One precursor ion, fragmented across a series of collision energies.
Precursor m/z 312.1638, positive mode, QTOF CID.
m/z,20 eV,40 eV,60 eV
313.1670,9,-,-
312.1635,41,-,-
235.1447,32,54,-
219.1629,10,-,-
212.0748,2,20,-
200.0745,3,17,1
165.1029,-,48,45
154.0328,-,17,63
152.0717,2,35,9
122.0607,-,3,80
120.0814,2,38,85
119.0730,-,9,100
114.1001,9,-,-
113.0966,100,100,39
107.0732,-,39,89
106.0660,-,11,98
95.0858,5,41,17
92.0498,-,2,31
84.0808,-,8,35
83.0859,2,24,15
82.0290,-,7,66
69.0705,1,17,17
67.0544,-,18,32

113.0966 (C7H13O+) rules the low-energy spectrum, and 119.0730 (C8H9N+) rules the high-energy one.
Question: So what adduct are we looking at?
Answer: [M+H]+
Question: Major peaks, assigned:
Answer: 212.0748 C10H14NO2S+; 200.0745 C9H14NO2S+; 154.0328 C7H8NOS+; 120.0814 C8H10N+; 119.0730 C8H9N+; 113.0966 C7H13O+; 107.0732 C7H9N+; 106.0660 C7H8N+
Question: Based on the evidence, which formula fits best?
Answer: C16H25NO3S
Question: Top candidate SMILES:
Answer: CCS(=O)(=O)c1ccc(N(C)CCC2CCOCC2)cc1
